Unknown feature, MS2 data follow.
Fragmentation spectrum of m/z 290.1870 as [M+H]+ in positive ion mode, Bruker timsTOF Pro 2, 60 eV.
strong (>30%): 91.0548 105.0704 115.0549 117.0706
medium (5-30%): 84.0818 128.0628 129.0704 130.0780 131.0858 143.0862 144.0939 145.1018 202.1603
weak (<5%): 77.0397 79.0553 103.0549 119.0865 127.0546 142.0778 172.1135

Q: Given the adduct [M+H]+, what is the neutral mass? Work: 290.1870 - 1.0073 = 289.1797 Da.
Of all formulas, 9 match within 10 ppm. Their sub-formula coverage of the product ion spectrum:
C9H23N9S 0.0 ppm, 28%
C13H24FN3O3 -1.5 ppm, 22%
C16H23N3O2 +2.4 ppm, 98%
C14H28NO3P -3.3 ppm, 13%
C9H20FN9O +7.7 ppm, 58%
Since C16H23N3O2 explains more fragment intensity than any rival, it was chosen (+2.4 ppm, RDBE 7).
Diagnostic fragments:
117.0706 C9H9+, loss of C7H15N3O2
115.0549 C9H7+, loss of C7H17N3O2
105.0704 C8H9+, loss of C8H15N3O2
91.0548 C7H7+, loss of C9H17N3O2; benzyl/tropylium
84.0818 C5H10N+, loss of C11H14N2O2; tetrahydropyridinium (piperidine type)
Structure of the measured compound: {2-[4-(2-methylphenyl)piperidin-1-yl]propanoyl}urea, C16H23N3O2, Cc1ccccc1C1CCN(C(C)C(=O)NC(N)=O)CC1.
